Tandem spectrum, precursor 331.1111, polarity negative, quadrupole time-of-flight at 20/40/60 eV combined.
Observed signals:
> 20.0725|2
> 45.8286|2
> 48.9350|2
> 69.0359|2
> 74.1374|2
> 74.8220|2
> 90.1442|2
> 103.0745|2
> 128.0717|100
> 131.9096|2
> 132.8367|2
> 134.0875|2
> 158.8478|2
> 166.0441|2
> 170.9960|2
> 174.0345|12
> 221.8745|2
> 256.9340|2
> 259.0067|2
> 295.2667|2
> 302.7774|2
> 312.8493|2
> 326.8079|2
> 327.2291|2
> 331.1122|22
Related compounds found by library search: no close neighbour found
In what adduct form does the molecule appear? [M-H]-
What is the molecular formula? C17H17FN2O4
Known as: 1-{2-[2-(4-fluorophenyl)-1,3-oxazol-4-yl]acetyl}piperidine-4-carboxylic acid
Top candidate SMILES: O=C(O)C1CCN(C(=O)Cc2coc(-c3ccc(F)cc3)n2)CC1
